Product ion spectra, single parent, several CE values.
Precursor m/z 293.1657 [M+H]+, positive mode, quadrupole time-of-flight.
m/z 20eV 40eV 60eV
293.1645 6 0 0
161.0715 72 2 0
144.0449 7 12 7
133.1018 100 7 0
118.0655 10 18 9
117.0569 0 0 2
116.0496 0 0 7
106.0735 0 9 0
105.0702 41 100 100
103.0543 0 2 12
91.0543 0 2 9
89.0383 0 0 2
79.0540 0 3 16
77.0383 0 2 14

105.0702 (C8H9+) becomes the base peak at high energy, while 133.1018 (C10H13+) holds that role at low energy.
Formula: C19H20N2O
Smiles: CCC(NC(=O)c1c[nH]c2ccccc12)c1ccc(C)cc1
Name: N-[1-(4-methylphenyl)propyl]-1H-indole-3-carboxamide
